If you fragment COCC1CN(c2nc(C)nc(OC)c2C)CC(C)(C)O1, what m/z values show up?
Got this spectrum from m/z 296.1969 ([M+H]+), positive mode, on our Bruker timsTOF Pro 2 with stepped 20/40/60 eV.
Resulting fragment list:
137.0710  4, 166.0979  26, 178.0979  5, 192.1138  22, 204.1139  3, 224.1399  28, 278.1859  3, 296.1974  100
CCS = 165.4
